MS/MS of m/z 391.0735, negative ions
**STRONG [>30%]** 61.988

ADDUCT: [M+Cl]-
NEUTRAL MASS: 356.1040
FORMULA: C18H17ClN4O2
INSTRUMENT: Orbitrap ID-X
COLLISION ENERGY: 60% (normalized)
